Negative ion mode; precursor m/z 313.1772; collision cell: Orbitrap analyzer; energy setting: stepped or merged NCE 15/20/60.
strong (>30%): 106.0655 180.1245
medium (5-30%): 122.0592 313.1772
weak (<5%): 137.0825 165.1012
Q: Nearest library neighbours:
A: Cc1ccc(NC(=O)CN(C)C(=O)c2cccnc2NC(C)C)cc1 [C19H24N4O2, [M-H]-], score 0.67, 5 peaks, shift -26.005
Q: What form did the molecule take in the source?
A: [M-H]-
Q: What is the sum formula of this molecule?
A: C16H22N6O
Q: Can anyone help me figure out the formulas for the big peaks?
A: 180.1245 C8H14N5-; 137.0825 C6H9N4-; 106.0655 C7H8N-
Q: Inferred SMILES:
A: Cc1ccccc1NC(=O)Nc1cnc(N(C)C)nc1N(C)C
